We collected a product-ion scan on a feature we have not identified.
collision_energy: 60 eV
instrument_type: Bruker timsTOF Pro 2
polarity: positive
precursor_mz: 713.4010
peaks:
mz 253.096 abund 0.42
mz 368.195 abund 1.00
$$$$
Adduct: [2M+Na]+
Neutral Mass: 345.2052
Precursor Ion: C38H54N6NaO6+
Fragments: 368.195 C19H27N3NaO3+; 253.096 C13H14N2NaO2+
Formula: C19H27N3O3
Rdbe: 8
Smiles: N1(Cc2ccccc2CNC(=O)N2CC(C)OC(C)C2)CCCC1=O
